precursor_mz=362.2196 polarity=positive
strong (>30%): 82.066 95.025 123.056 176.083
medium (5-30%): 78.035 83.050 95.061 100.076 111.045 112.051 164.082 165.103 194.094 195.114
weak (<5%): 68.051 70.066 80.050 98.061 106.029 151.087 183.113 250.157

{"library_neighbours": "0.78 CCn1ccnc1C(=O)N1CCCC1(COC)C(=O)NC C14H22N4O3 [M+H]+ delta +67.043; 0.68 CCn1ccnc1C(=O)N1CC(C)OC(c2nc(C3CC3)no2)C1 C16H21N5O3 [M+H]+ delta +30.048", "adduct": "[M+H]+", "neutral_mass": "361.2114", "formula": "C18H27N5O3", "fragments": "123.056 C6H7N2O+, 95.025 C4H3N2O+, 82.066 C5H8N+", "smiles": "CC(C)Cn1nccc1C(=O)NC1(c2nc(C(C)C)no2)CCOCC1", "instrument": "Bruker timsTOF Pro 2", "collision_energy": "40 eV", "ccs": "192.6"}
